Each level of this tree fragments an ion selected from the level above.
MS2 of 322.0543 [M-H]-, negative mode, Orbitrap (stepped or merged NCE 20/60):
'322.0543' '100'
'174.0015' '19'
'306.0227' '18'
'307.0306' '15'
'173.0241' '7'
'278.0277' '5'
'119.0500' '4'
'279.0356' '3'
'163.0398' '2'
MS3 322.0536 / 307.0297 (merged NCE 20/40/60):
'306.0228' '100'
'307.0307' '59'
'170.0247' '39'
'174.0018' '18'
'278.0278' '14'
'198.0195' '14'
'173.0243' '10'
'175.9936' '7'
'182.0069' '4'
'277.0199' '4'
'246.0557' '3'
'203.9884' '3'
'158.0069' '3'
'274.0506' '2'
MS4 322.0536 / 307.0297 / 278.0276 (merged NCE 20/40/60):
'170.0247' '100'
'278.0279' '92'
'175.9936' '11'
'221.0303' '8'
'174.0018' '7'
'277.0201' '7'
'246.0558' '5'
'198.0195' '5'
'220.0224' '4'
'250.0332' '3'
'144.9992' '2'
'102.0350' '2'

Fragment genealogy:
C18H12NO3S-, minus CH3 gives C17H9NO3S-, minus CHO gives C16H8NO2S-
{"formula": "C18H13NO3S", "class": "1-benzopyrans", "smiles": "CCc1cc2c(=O)c(-c3nc4ccccc4s3)coc2cc1O"}
